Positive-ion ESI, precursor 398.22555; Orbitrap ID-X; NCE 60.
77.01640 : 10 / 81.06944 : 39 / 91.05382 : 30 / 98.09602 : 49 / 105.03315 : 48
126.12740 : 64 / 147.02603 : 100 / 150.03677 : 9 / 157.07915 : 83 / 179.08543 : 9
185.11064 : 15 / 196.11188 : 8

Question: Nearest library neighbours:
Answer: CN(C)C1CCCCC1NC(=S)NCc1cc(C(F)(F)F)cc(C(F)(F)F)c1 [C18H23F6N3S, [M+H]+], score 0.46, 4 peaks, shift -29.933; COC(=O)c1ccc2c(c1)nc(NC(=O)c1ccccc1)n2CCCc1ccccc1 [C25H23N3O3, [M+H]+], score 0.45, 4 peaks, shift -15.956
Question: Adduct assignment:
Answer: [M+H]+
Question: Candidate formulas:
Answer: C22H33ClFNO2 (-0.3 ppm), C23H31N3OS (-1.3 ppm), C18H31F4N3S (+2.0 ppm), C18H34F2NO4P (-2.7 ppm), C23H28FN3O2 (+4.3 ppm); 28 CHNOPSFCl formulas within 5 ppm
Question: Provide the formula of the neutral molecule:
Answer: C23H31N3OS
Question: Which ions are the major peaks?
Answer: 157.07915 C7H13N2S+, 126.12740 C8H16N+, 98.09602 C6H12N+
Question: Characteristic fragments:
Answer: 91.05382 = benzyl/tropylium
Question: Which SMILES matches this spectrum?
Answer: CN(C)C1CCCCC1NC(=S)NC(c1ccccc1)C(O)c1ccccc1
